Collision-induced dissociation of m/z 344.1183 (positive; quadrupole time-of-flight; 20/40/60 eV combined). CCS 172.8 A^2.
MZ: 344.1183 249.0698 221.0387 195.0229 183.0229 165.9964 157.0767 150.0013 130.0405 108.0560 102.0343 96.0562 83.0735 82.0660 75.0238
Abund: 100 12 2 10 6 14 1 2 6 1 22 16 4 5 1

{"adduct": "[M+H]+", "formula": "C16H17N5O2S", "fragments": "165.9964 C7H4NO2S+, 102.0343 C7H4N+, 96.0562 C4H6N3+", "smiles": "N#Cc1ccccc1S(=O)(=O)N1CCC(Nc2cccnn2)CC1"}
